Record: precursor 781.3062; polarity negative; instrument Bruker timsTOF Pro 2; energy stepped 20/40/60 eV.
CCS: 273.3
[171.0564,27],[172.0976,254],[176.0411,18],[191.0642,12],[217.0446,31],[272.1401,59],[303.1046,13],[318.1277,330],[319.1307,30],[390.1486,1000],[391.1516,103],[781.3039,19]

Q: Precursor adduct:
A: [2M-H]-
Q: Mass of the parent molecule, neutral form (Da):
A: 391.1566
Q: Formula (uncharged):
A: C19H25N3O4S
Q: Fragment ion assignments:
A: 217.0446 C11H9N2OS-; 172.0976 C8H14NO3-
Q: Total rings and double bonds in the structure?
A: 9
Q: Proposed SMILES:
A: O=C(Cn1c(CSC)nc2ccccc21)N(CCC(=O)O)C1CCOCC1
